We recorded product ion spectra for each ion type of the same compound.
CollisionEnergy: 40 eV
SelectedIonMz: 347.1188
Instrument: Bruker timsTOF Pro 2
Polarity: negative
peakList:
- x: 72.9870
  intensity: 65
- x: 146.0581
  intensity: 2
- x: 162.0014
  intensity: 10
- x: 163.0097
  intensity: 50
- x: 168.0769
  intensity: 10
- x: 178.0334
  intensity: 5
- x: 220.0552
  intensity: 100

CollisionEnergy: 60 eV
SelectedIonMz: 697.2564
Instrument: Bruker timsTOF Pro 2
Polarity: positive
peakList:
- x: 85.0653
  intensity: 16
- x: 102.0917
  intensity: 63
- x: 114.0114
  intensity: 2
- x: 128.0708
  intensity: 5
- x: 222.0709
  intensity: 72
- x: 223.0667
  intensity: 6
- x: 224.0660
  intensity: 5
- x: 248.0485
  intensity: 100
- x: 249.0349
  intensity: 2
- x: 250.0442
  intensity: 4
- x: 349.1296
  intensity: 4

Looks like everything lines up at 348.1261 from 347.1188 as [M-H]-; 348.1246 from 697.2564 as [2M+H]+ neutral.
1. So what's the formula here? C16H20N4O3S
2. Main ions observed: from the [2M+H]+ precursor, 248.0485 C11H10N3O2S+; 128.0708 C6H10NO2+; 102.0917 C5H12NO+; 85.0653 C5H9O+
3. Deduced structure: COc1cccc(Cc2nnc(NC(=O)NCC3CCCO3)s2)c1
4. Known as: 3-{5-[(3-methoxyphenyl)methyl]-1,3,4-thiadiazol-2-yl}-1-[(oxolan-2-yl)methyl]urea
